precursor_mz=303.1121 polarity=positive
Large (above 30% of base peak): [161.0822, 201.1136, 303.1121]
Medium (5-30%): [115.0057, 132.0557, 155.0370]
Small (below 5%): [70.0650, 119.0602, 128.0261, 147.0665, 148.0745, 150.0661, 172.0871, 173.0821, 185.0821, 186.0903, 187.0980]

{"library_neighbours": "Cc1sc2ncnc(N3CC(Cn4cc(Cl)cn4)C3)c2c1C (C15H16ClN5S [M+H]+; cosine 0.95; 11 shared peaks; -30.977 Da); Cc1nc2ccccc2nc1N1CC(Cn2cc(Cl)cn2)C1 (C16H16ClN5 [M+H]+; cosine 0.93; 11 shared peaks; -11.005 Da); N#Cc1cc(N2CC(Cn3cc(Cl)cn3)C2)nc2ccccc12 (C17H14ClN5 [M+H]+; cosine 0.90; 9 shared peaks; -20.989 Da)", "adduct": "[M+H]+", "formula": "C14H15ClN6", "smiles": "Cn1ccc2c(N3CC(Cn4cc(Cl)cn4)C3)ncnc21", "instrument": "Orbitrap ID-X", "collision_energy": "stepped or merged NCE 20/45/60"}
